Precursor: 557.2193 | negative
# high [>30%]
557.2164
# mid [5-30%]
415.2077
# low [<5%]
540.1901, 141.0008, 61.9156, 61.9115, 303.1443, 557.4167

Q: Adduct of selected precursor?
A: [M-H]-
Q: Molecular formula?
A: C26H34N6O6S
Q: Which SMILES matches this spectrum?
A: NC(N)=NCCCCC(=O)Nc1ccc(CC(NC(=O)C2CCCN2S(=O)(=O)c2ccccc2)C(=O)O)cc1
Q: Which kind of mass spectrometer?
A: Orbitrap ID-X
Q: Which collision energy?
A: NCE 20%
